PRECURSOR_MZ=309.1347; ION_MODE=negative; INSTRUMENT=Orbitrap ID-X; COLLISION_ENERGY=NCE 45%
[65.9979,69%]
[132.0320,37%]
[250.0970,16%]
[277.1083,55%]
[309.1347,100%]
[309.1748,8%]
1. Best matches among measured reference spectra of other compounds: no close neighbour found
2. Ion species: [M-H]-
3. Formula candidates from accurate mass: C10H15FN10O (+1.8 ppm), C9H19F5N4O2 (-2.7 ppm), C17H18N4O2 (-3.2 ppm), C10H23FN6S2 (+3.3 ppm); 17 CHNOPSFCl formulas within 5 ppm
4. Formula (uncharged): C17H18N4O2
5. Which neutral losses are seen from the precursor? CH4O (methanol) to 277.1083
6. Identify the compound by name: methyl cyano[3-(1-piperidinyl)-2-quinoxalinyl]acetate
7. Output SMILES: COC(=O)C(C#N)c1nc2ccccc2nc1N1CCCCC1
